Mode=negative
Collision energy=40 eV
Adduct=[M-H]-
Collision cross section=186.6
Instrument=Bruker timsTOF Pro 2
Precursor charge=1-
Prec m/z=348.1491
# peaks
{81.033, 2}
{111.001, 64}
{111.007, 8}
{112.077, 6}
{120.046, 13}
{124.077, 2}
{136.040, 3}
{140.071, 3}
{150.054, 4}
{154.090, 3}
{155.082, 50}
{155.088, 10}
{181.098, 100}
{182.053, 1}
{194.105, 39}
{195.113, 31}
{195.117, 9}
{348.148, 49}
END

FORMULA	C18H24ClN3O2
SMILES	C1CCC(=O)N(C)C1C(=O)NC1CCN(C)C1c1ccc(Cl)cc1
